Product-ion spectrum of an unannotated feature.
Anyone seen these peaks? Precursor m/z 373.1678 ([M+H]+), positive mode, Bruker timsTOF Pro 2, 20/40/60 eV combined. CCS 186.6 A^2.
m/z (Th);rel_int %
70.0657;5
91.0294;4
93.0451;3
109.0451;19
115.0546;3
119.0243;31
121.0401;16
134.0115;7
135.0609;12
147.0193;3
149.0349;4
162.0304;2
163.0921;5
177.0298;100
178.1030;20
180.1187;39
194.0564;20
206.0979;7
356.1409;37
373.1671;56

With [M+H]+ as the ion type, we get M = 373.1678 - 1.0073 = 372.1605.
Of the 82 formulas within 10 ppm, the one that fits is C19H21FN4O3 (+2.0 ppm, RDBE 11).
Interpreting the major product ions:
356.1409 C19H19FN3O3+, loss of ammonia (H3N)
194.0564 C8H8N3O3+, loss of C11H14FN
180.1187 C11H15FN+, loss of C8H7N3O3
178.1030 C11H13FN+, loss of C8H9N3O3
177.0298 C8H5N2O3+, loss of C11H17FN2
135.0609 C9H8F+, loss of C10H14N4O3
121.0401 C6H5N2O+, loss of C13H17FN2O2
119.0243 C6H3N2O+, loss of C13H19FN2O2
109.0451 C7H6F+, loss of C12H16N4O3; fluorobenzyl
Best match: 5-({2-[(3-fluorophenyl)methyl]pyrrolidine-1-carbonyl}amino)-2-methoxypyridine-3-carboxamide (C19H21FN4O3), SMILES COc1ncc(NC(=O)N2CCCC2Cc2cccc(F)c2)cc1C(N)=O
